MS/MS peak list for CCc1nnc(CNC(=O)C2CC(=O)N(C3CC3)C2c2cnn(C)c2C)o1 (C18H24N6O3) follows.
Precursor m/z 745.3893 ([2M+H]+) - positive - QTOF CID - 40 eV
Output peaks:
97.077 2 C5H9N2+
150.056 43 C8H8NO2+
246.124 100 C13H16N3O2+
277.130 39 C13H17N4O3+
316.140 43 C15H18N5O3+
373.198 14 C18H25N6O3+
CCS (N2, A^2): 273.0
